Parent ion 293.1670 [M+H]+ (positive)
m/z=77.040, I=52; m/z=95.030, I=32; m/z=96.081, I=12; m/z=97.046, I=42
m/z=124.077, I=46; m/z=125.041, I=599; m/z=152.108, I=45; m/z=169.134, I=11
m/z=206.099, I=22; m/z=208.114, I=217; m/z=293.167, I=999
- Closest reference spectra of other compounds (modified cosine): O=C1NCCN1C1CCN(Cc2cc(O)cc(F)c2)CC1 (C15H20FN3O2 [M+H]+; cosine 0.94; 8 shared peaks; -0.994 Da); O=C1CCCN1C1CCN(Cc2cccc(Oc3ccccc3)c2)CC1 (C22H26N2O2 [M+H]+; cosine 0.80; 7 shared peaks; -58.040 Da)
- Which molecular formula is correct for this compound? C16H21FN2O2
- Annotated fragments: 208.114 C12H15FNO+, 125.041 C7H6FO+, 97.046 C6H6F+, 95.030 C6H4F+
- Double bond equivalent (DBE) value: 7
- Name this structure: 1-{1-[(3-fluoro-5-hydroxyphenyl)methyl]piperidin-4-yl}pyrrolidin-2-one
- Structure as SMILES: O=C1CCCN1C1CCN(Cc2cc(O)cc(F)c2)CC1
- Which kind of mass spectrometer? Bruker timsTOF Pro 2
- Collision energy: stepped 20/40/60 eV
- CCS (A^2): 167.7
